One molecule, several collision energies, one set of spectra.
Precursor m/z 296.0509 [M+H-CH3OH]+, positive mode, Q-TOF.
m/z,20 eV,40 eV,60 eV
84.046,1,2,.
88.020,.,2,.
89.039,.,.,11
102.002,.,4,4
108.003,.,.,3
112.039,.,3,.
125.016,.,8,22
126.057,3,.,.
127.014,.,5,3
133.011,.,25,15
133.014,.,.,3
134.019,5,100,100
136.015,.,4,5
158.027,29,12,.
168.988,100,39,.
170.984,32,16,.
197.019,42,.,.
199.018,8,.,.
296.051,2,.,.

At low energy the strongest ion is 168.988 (C8H6ClS+), but at high energy 134.019 (C8H6S+) outgrows it.
1. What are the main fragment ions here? 197.019 C10H10ClS+, 168.988 C8H6ClS+, 158.027 C6H8NO2S+, 134.019 C8H6S+, 133.011 C8H5S+, 125.016 C7H6Cl+, 89.039 C7H5+
2. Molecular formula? C15H18ClNO3S
3. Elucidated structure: COC(=O)CCC(=O)N1CCSCC1c1ccc(Cl)cc1
4. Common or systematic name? methyl 4-[3-(4-chlorophenyl)thiomorpholin-4-yl]-4-oxobutanoate
